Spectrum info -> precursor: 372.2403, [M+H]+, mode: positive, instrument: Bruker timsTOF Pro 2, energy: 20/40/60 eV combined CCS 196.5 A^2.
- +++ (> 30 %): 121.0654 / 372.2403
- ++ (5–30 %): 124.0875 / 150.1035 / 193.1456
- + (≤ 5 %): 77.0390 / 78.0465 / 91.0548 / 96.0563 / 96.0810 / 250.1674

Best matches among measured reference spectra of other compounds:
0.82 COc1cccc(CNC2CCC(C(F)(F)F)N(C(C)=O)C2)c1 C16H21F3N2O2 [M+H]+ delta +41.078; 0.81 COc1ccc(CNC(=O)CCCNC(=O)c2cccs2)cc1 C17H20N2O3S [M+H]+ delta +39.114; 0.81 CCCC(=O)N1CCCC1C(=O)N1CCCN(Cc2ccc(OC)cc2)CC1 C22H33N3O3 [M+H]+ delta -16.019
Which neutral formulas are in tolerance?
C17H30FN5O3 (-0.7 ppm), C20H29N5O2 (+2.4 ppm), C15H29F4N5O (+5.9 ppm), C17H33N5O2S (-6.7 ppm); 30 CHNOPSFCl formulas within 10 ppm
What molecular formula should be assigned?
C20H29N5O2
For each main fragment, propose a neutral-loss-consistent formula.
250.1674 C12H20N5O+; 193.1456 C10H17N4+; 150.1035 C8H12N3+; 124.0875 C6H10N3+; 121.0654 C8H9O+
Indicative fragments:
121.0654 = methoxybenzyl, 91.0548 = benzyl/tropylium, 77.0390 = phenyl
Proposed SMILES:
CCn1cnnc1C1CCCN(CC(=O)N(C)Cc2ccc(OC)cc2)C1
